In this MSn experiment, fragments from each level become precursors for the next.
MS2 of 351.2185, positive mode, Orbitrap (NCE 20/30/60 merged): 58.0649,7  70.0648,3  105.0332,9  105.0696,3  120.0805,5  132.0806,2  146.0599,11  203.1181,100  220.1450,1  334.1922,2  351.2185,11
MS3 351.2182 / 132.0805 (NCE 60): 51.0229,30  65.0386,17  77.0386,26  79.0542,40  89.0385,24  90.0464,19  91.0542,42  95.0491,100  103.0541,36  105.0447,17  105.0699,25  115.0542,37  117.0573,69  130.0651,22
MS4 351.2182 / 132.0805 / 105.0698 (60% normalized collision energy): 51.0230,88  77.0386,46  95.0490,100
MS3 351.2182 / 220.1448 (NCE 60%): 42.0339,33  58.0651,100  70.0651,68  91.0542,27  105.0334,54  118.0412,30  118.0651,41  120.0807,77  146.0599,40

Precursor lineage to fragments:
C21H27N4O+, minus C12H17N3O gives C9H10N+, minus CHN gives C8H9+
C21H27N4O+, minus C9H9N gives C12H18N3O+
Q: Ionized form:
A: [M+H]+
Q: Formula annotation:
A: C21H26N4O
Q: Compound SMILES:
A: CN1CCN(c2ccc(C(=O)Nc3ccc(C4CC4N)cc3)cc2)CC1
